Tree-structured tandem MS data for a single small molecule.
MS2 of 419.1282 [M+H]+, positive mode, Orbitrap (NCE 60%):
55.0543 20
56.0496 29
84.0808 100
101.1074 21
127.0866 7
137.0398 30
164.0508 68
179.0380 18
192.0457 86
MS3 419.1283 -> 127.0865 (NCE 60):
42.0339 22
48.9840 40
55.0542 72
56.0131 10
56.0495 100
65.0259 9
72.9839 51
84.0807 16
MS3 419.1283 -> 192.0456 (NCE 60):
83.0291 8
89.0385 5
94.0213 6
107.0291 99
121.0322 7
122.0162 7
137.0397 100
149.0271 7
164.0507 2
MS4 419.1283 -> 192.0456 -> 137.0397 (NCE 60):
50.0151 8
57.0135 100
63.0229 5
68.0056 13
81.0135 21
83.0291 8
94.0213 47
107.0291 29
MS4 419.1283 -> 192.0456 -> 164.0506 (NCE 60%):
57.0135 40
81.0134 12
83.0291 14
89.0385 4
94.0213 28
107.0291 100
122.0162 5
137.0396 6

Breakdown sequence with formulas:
C20H21ClFN4O3+ -(C14H10ClFN2O2)-> C6H11N2O+
C20H21ClFN4O3+ -(C10H14ClN3O)-> C10H7FNO2+ -(C2HNO)-> C8H6FO+
C20H21ClFN4O3+ -(C10H14ClN3O)-> C10H7FNO2+ -(CO)-> C9H7FNO+
FORMULA: C20H20ClFN4O3
SMILES: COc1ccc(F)c2[nH]c(C(=O)NC3CCN(C(=O)c4cc(Cl)c[nH]4)CC3)cc12
